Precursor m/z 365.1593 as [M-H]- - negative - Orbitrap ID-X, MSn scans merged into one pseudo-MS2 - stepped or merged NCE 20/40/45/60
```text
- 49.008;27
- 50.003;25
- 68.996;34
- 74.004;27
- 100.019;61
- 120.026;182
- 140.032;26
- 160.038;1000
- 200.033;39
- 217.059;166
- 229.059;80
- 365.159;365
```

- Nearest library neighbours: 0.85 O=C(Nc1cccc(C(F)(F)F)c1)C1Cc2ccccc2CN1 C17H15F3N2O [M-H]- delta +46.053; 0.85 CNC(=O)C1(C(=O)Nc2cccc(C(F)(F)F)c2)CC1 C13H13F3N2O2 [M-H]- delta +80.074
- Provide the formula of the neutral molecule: C18H21F3N4O
- How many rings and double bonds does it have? 9
- SMILES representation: Cn1nccc1C1CCCN(CC(=O)Nc2cccc(C(F)(F)F)c2)C1
